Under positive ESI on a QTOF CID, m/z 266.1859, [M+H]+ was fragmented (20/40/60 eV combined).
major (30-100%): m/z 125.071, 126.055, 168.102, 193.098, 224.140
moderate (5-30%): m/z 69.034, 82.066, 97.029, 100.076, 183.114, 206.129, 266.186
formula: C14H23N3O2
smiles: CCC(CC#N)NC(=O)C1(C(=O)N(C)C(C)C)CC1
